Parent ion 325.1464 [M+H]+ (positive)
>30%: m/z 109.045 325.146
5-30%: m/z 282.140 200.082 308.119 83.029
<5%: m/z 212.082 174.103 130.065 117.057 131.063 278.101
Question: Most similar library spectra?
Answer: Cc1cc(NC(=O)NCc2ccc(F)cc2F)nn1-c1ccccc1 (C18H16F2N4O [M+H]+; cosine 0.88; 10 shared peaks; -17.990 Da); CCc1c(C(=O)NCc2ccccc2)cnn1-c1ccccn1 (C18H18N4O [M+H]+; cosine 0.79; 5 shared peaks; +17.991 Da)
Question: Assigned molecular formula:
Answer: C18H17FN4O
Question: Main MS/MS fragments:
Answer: 308.119 C18H15FN3O+, 200.082 C11H10N3O+, 109.045 C7H6F+
Question: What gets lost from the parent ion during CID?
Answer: H3N (ammonia) to 308.119
Question: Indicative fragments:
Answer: 109.045 = fluorobenzyl
Question: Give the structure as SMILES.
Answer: Cc1cc(NC(=O)NCc2ccc(F)cc2)nn1-c1ccccc1
Question: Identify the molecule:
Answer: 1-[(4-fluorophenyl)methyl]-3-(5-methyl-1-phenyl-1H-pyrazol-3-yl)urea
Question: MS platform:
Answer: Bruker timsTOF Pro 2
Question: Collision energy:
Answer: 20/40/60 eV combined
Question: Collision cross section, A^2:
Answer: 182.0
